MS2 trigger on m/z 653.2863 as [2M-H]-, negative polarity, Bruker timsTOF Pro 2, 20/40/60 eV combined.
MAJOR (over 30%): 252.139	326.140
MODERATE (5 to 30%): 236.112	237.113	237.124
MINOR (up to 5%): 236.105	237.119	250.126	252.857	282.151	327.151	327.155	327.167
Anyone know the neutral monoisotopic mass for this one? 327.1471
Top-ranked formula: C19H21NO4
For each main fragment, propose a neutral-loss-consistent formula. 326.140 C19H20NO4-; 252.139 C17H18NO-
Unsaturation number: 10
What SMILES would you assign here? COc1cc(C)c(-c2cncc(C3OCCC3C(=O)O)c2)c(C)c1
